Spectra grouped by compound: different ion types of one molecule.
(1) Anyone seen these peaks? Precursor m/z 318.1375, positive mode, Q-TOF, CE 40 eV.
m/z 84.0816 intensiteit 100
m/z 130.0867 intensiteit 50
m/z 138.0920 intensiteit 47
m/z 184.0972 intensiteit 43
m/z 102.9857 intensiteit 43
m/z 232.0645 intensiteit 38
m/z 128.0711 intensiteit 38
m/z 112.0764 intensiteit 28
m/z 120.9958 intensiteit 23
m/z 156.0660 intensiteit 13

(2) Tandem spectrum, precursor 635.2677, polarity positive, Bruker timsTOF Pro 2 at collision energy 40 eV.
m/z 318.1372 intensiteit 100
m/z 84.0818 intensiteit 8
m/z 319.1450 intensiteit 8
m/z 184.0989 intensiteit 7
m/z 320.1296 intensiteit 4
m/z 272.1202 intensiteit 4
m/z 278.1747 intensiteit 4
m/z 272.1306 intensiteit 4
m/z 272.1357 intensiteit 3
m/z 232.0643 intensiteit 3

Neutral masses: 317.1302 from 318.1375 as [M+H]+, 317.1302 from 635.2677 as [2M+H]+.
Question: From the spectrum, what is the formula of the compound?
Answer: C14H23NO5S
Question: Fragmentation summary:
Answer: from the [M+H]+ precursor, 184.0972 C9H14NO3+, 138.0920 C8H12NO+, 130.0867 C6H12NO2+, 102.9857 C3H3O2S+, 84.0816 C5H10N+
Question: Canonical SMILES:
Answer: CC1(C(=O)O)CCN(C(=O)CCS(=O)(=O)C2CCCC2)C1
